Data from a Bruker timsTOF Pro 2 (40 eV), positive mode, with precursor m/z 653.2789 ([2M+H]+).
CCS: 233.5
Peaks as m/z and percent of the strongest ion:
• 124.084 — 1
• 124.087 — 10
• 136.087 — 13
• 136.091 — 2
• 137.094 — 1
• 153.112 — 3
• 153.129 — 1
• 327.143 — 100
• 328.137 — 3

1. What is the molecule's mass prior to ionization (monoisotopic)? 326.1354
2. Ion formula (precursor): C30H35F6N8O2+
3. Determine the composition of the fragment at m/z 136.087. C7H10N3+
4. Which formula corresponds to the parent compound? C15H17F3N4O
5. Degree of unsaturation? 8
6. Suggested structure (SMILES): Cn1c(CNC(CO)c2cc(F)c(F)c(F)c2)nnc1C1CC1
